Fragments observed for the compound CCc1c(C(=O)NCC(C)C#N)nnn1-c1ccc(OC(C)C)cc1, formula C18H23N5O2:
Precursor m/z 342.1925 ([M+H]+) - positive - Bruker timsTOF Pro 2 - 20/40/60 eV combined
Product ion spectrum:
[188.0718[100.0] 145.0530[25.5] 342.1941[20.0](C18H24N5O2+) 173.0482[15.9](C8H5N4O+) 258.1243[15.9](C14H16N3O2+) 160.0767[15.8] 148.0765[11.2] 190.1239[9.0]]
